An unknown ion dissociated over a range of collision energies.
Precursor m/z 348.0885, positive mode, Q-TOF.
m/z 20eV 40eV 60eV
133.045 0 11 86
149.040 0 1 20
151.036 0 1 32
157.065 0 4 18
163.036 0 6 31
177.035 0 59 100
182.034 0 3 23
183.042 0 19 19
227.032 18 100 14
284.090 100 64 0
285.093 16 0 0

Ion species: [M+H]+. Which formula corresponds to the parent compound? C15H16F3NO3S. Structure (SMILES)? CC(CS(C)=O)NC(=O)C1=Cc2ccccc2OC1C(F)(F)F. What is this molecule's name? N-(1-methanesulfinylpropan-2-yl)-2-(trifluoromethyl)-2H-chromene-3-carboxamide.
